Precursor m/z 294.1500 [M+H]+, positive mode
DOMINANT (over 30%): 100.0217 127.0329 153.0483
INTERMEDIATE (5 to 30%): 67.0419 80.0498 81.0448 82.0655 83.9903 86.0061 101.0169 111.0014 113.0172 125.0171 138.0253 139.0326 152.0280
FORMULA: C12H19N7S
SMILES: CCCn1nnnc1CN1CCN(c2nccs2)CC1
NAME: 1-[(1-propyl-1H-1,2,3,4-tetrazol-5-yl)methyl]-4-(1,3-thiazol-2-yl)piperazine
INSTRUMENT: Bruker timsTOF Pro 2
COLLISION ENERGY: 60 eV
CCS: 164.5
